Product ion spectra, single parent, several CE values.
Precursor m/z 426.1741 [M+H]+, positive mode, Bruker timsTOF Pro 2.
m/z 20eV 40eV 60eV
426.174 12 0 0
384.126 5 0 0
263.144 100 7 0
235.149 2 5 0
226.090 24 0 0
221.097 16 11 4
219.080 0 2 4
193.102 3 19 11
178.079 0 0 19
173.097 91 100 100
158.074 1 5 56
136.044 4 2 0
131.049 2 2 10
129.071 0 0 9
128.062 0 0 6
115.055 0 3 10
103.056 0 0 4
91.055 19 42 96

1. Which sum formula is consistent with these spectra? C24H27NO4S
2. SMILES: CC(C)c1ccc2occ(CC(=O)N(Cc3ccccc3)C3CCS(=O)(=O)C3)c2c1
